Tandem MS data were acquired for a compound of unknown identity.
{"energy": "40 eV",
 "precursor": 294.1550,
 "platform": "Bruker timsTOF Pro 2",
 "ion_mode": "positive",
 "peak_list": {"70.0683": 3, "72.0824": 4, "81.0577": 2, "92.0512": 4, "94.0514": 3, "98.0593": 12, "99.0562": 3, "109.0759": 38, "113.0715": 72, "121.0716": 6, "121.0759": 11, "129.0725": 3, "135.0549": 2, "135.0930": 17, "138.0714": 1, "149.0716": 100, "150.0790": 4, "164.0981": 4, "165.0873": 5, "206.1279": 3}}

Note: [M+H]+ assumed; M = 294.1550 - 1.0073 = 293.1477 Da.
Accurate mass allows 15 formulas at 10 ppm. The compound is C13H19N5O3 (-3.6 ppm, 7 rings plus double bonds).
Main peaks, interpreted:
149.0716 C8H9N2O+, loss of C5H11N3O2
121.0759 C7H9N2+, loss of C6H11N3O3
113.0715 C5H9N2O+, loss of C8H11N3O2
109.0759 C6H9N2+, loss of C7H11N3O3
99.0562 C4H7N2O+, loss of C9H13N3O2
98.0593 C5H8NO+, loss of C8H12N4O2
92.0512 C6H6N+, loss of C7H14N4O3
72.0824 C4H10N+, loss of C9H10N4O3
Which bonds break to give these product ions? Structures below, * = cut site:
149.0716 *CC(=O)Nc1cccc(C)n1
109.0759 *Nc1cccc(C)n1
99.0562 *NC(=O)C(C)N(*)C
92.0512 *c1cccc(C)n1
What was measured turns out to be Cc1cccc(NC(=O)CN(C)C(C)C(=O)NC(N)=O)n1, i.e. C13H19N5O3.
Stereochemistry: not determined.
